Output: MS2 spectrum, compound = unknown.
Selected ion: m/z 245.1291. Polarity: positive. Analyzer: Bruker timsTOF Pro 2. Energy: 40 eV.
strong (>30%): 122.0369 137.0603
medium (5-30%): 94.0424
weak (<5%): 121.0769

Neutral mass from [M+H]+: 245.1291 - 1.0073 = 244.1218 Da.
Candidate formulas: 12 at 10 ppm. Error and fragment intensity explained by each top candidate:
C7H16N8S -0.2 ppm, 100%
C11H17FN2O3 -2.0 ppm, 100%
C14H16N2O2 +2.6 ppm, 100%
C12H21O3P -4.1 ppm, 100%
C9H17ClN6 +6.1 ppm, 100%
C7H16N8S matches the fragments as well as C14H16N2O2; still, the formula is C14H16N2O2 (+2.6 ppm, RDBE 8).
Fragment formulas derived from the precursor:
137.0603 C8H9O2+, loss of C6H8N2
122.0369 C7H6O2+, loss of C7H11N2
121.0769 C7H9N2+, loss of C7H8O2
94.0424 C6H6O+, loss of C8H11N2O
Correct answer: COc1ccc(CN(C)c2ccccn2)cc1O with formula C14H16N2O2
